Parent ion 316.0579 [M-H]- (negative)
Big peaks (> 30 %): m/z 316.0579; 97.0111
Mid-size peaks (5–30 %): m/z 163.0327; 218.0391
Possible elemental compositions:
C14H17ClFNO2S (-0.2 ppm), C15H15N3OS2 (-1.5 ppm), C9H18Cl2FN5S (+2.4 ppm), C15H7N7O2 (-3.0 ppm), C10H18F2NO4PS (-3.3 ppm); 33 CHNOPSFCl formulas within 5 ppm
What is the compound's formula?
C15H15N3OS2
Which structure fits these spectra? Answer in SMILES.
Cc1csc(C(=O)NCc2cc(-c3cccs3)nn2C)c1
MS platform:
Orbitrap ID-X
Which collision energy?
NCE 20
